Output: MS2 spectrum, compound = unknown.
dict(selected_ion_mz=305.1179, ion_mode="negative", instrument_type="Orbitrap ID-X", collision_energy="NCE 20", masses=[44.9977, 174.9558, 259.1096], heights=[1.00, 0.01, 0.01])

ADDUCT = [M+HCOO]-
FORMULA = C11H20N2O3S
GROUPS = sulfone, urea, piperidine
SMILES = CS(=O)(=O)CC1CCCN(C(=O)NC2CC2)C1
